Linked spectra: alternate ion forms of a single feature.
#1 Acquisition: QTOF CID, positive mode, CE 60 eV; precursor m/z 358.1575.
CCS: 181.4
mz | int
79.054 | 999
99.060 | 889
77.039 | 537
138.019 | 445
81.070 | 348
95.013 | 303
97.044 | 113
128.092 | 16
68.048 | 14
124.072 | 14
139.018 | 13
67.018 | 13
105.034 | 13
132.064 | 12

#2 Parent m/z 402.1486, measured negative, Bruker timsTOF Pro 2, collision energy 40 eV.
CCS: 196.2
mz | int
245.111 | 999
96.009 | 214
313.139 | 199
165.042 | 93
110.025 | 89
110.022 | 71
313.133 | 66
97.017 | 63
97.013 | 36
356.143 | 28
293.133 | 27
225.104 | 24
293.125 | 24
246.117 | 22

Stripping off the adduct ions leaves 357.1502 from 358.1575 as [M+H]+, 357.1504 from 402.1486 as [M+HCOO]-.
Empirical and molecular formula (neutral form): C16H21F2N3O4
Q: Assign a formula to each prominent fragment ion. from the [M+HCOO]- precursor, 245.111 C11H15F2N2O2-; 110.025 C5H4NO2-; 97.017 C4H3NO2-
Can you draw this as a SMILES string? NC(=O)c1ccc(C(=O)NCC2(O)CN(CC3CCC(F)(F)C3)C2)o1
